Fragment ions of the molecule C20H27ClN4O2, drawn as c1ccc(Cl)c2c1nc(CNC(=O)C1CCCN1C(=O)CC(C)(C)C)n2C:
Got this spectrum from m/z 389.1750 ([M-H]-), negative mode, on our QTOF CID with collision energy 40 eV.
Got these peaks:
291.1024;100%
165.0223;78%
125.0723;5%
